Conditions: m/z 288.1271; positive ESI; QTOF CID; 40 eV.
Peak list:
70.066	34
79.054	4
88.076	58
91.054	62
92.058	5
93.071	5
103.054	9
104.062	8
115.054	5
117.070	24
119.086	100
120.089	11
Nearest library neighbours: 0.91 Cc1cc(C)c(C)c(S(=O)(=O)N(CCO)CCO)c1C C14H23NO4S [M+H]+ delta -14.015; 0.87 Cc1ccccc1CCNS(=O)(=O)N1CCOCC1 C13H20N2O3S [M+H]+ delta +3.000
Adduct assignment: [M+H]+
Candidate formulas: C13H21NO4S (+2.4 ppm), C10H20ClF2N3O2 (-4.8 ppm), C11H18FN5OS (-6.2 ppm), C13H22ClN3S (-8.6 ppm); 24 CHNOPSFCl formulas within 10 ppm
Write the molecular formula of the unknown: C13H21NO4S
What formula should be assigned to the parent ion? C13H22NO4S+
Fragment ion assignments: 119.086 C9H11+; 117.070 C9H9+; 104.062 C8H8+; 103.054 C8H7+; 88.076 C4H10NO+; 70.066 C4H8N+
Translate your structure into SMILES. c1(S(=O)(=O)N(CCO)CCO)cc(C)c(C)cc1C
